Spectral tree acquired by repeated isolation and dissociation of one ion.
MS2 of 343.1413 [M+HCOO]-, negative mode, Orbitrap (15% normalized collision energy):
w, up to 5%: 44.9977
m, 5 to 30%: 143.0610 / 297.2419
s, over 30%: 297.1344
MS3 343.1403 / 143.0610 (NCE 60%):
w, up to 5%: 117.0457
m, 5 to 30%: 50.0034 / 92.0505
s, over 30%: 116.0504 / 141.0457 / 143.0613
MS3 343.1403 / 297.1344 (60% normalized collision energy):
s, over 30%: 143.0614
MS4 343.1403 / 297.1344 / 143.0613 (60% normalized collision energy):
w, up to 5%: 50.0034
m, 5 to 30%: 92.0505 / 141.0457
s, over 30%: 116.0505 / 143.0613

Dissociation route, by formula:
C17H19N4O4-, minus C8H12N2O4 gives C9H7N2-
C17H19N4O4-, minus CH2O2 gives C16H17N4O2-, minus C7H10N2O2 gives C9H7N2-
Determine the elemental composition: C16H18N4O2. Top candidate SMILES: O=C(NCC(=O)N1CCCC1)Nc1ccc2cnccc2c1.
